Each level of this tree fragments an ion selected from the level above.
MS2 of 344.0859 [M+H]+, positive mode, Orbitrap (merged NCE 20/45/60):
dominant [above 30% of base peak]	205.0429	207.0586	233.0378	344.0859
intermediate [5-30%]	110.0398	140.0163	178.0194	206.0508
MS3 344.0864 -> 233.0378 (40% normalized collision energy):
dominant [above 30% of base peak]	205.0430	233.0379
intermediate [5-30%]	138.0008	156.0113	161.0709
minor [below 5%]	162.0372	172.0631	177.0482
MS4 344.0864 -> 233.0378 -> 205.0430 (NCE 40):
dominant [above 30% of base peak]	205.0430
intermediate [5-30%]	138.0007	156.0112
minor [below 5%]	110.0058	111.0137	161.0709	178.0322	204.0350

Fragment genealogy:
C17H15FN3O2S+ -(C6H6FN)-> C11H9N2O2S+ -(CO)-> C10H9N2OS+
1. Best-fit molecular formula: C17H14FN3O2S
2. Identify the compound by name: N-(4-fluorophenyl)-3-methyl-4-oxo-4,6,7,8-tetrahydropyrrolo[1,2-a]thieno[2,3-d]pyrimidine-2-carboxamide
3. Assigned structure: c1cc(NC(=O)c2sc3nc4n(c(=O)c3c2C)CCC4)ccc1F
